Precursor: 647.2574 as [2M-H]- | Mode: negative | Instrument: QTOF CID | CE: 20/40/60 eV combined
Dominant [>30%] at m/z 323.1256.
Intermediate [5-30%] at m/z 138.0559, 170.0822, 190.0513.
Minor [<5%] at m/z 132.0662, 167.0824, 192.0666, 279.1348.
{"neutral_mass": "324.1321", "formula": "C15H20N2O6", "precursor_ion": "C30H39N4O12-", "smiles": "COCCN(CC(=O)O)C(=O)C1CC(=O)N(Cc2ccco2)C1"}
